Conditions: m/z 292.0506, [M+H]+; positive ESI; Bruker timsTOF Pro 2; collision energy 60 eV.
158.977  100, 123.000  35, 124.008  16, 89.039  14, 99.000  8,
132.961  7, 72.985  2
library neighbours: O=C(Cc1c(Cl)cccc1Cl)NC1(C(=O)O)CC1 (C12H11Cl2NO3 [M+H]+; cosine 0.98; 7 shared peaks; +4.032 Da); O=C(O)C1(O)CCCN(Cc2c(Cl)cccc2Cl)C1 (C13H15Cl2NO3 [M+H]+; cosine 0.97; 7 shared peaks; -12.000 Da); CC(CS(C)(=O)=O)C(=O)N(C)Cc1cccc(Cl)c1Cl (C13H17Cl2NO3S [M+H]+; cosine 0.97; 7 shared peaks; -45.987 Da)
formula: C12H15Cl2NO3
groups: amide; alcohol; benzene ring; aryl chloride
smiles: CC(CO)(CO)NC(=O)Cc1cccc(Cl)c1Cl
